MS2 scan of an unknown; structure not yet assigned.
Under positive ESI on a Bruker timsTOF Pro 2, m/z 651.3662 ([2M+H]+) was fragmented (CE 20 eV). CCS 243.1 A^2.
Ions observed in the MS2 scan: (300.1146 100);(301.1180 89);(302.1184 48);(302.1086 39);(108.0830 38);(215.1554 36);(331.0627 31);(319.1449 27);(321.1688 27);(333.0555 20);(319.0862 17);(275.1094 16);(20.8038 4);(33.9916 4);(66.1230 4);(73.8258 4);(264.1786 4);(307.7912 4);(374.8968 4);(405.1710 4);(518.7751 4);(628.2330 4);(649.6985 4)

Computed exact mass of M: 325.1790. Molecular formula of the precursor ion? C38H47N6O4+. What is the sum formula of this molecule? C19H23N3O2. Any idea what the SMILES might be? CCn1ccc(CN(C)C(=O)CC2CC(=O)Nc3ccccc32)c1.
